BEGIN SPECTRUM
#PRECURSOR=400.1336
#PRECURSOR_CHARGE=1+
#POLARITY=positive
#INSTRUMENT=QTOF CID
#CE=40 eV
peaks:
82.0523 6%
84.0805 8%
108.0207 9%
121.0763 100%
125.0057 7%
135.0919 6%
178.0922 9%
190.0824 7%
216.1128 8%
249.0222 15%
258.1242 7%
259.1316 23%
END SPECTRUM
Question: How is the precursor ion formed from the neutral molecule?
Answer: [M+H]+
Question: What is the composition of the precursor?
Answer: C20H22N3O4S+
Question: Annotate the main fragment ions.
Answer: 249.0222 C12H9O4S+, 216.1128 C12H14N3O+, 121.0763 C7H9N2+
Question: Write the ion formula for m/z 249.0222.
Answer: C12H9O4S+
Question: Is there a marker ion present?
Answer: 84.0805 = tetrahydropyridinium (piperidine type)
Question: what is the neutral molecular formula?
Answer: C20H21N3O4S
Question: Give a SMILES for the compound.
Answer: O=C(c1ccc(CS(=O)(=O)c2ccccc2)o1)N1CCCCC1c1ncc[nH]1
